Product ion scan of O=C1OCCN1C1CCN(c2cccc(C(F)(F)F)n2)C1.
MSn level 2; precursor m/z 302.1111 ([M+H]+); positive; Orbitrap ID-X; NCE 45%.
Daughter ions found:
strong (>30%): 175.048 215.080
medium (5-30%): 187.048 191.043 195.073 213.063 213.084 256.069 274.080 302.112
weak (<5%): 282.105
